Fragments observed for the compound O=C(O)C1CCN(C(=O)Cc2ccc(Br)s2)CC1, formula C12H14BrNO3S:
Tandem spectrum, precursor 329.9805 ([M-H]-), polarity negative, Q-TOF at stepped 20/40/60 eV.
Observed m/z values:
Mass = 78.919 128.072 200.902 329.979
Abundance = 100.0 84.3 14.2 35.5
label = [Br-] [C6H10NO2-] [C6H2BrOS-] [C12H13BrNO3S-]
